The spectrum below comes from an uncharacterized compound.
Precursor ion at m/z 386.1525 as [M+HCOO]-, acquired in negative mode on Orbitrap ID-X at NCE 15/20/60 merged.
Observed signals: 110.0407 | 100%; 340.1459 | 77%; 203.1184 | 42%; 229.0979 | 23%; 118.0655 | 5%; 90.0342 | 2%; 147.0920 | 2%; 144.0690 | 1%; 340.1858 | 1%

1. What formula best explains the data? C19H20FN3O2
2. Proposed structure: CCC(=O)N1CCc2ccc(NC(=O)Nc3ccccc3F)cc2C1
